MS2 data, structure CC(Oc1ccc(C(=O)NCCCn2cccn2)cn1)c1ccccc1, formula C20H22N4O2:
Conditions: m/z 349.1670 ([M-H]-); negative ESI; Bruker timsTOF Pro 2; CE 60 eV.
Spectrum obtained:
67.030 14 C3H3N2-
93.022 100
94.030 60 C5H4NO-
121.016 8
135.020 5 C6H3N2O2-
135.023 4
149.035 13 C7H5N2O2-
163.052 25 C8H7N2O2-
243.088 5 C12H11N4O2-
244.090 2
Ion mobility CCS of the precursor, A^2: 198.5
